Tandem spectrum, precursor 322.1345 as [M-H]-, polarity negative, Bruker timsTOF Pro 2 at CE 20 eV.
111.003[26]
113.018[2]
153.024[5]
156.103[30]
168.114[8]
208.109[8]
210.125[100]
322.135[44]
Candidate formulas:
C14H27ClNO3P (+0.2 ppm), C14H21N5O2S (+0.6 ppm), C16H19F2N3O2 (-8.5 ppm); 35 CHNOPSFCl formulas within 10 ppm
MolecularFormula:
C14H21N5O2S
DBE:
7
Structure, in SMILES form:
Cc1cn2nc(NCCC(=O)N3CC(C)OC(C)C3)sc2n1
